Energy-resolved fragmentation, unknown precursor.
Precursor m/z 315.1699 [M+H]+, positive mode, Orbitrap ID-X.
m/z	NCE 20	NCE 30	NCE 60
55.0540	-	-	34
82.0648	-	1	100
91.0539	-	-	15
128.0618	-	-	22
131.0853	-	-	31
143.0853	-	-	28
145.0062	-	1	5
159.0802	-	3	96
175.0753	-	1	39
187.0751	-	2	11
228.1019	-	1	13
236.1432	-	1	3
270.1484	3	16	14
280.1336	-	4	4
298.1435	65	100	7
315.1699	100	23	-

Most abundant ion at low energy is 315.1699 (C18H23N2O3+); at high energy it is 82.0648 (C5H8N+).
Product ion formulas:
298.1435 C18H20NO3+, 270.1484 C17H20NO2+, 228.1019 C14H14NO2+, 187.0751 C12H11O2+, 175.0753 C11H11O2+, 159.0802 C11H11O+, 143.0853 C11H11+, 131.0853 C10H11+
Give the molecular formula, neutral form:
C18H22N2O3
In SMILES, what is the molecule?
Cc1ccc2c(CN3CCC(C(N)=O)CC3)cc(=O)oc2c1C
